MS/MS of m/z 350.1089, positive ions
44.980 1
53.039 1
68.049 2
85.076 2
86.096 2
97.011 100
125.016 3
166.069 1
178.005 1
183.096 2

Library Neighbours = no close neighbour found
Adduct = [M+H]+
Neutral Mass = 349.1016
Candidate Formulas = C17H20ClN3OS (+0.2 ppm), C15H13F6N3 (+0.7 ppm), C15H22ClFNO3P (+1.8 ppm), C9H15F4N5O5 (+2.0 ppm), C15H25ClNO2PS (-4.6 ppm); 39 CHNOPSFCl formulas within 5 ppm
Formula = C17H20ClN3OS
Precursor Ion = C17H21ClN3OS+
Fragments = 97.011 C5H5S+
Diagnostic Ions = 125.016 = chlorobenzyl
Name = 1-[(4-chlorophenyl)methyl]-3-{1-[(thiophen-3-yl)methyl]pyrrolidin-3-yl}urea
Smiles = O=C(NCc1ccc(Cl)cc1)NC1CCN(Cc2ccsc2)C1
Instrument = Orbitrap ID-X
Collision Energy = NCE 60
